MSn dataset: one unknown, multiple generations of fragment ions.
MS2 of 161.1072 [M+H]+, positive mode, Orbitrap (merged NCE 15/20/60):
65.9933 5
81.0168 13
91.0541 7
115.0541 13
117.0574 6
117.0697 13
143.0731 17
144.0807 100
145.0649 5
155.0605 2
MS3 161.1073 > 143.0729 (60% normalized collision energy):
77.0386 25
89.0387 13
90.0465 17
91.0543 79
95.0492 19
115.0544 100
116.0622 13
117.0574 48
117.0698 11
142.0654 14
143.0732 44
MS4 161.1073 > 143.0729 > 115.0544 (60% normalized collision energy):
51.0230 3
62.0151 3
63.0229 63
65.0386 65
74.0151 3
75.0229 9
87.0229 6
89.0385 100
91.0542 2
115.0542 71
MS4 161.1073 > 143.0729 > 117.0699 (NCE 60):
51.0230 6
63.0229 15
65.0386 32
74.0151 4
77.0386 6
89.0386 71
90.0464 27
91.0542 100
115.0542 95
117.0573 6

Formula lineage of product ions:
C10H13N2+ -(H4N)-> C10H9N+ -(CH2N)-> C9H7+
C10H13N2+ -(H4N)-> C10H9N+ -(CN)-> C9H9+
- MolecularFormula: C10H12N2
- Can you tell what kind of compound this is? Indoles and derivatives / Tryptamines and derivatives
- Predicted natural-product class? Alkaloids > Tryptophan alkaloids
- Can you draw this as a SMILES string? c1[nH]c2ccccc2c1CCN
- Molecule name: tryptamine
- Isolated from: Catharanthus roseus, Tabernaemontana divaricata, Rauvolfia serpentina, Nitraria schoberi and others
